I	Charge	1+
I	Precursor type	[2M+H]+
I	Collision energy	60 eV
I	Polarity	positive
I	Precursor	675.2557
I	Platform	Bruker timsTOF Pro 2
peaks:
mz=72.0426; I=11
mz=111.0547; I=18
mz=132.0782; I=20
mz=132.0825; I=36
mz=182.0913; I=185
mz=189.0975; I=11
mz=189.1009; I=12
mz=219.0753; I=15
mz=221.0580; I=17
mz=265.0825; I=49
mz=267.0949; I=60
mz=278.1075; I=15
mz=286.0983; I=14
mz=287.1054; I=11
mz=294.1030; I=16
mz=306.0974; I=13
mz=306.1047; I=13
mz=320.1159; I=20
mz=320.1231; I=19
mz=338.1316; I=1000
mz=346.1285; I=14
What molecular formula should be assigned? C16H17F2N3O3. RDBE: 9. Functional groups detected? methoxy, benzene ring, morpholine, pyrimidine, aryl fluoride. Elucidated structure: COCc1nc(O)cc(N2CCOC(c3ccc(F)c(F)c3)C2)n1.
